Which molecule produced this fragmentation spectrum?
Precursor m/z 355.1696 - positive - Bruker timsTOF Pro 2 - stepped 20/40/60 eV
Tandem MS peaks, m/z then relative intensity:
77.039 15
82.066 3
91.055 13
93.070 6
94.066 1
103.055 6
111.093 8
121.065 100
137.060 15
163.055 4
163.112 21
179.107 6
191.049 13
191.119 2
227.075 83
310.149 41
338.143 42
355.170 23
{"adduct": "[M+H]+", "formula": "C17H26N2O4S", "smiles": "CCCOc1cc(C)c(S(=O)(=O)N2CCC(C(N)=O)CC2)cc1C"}
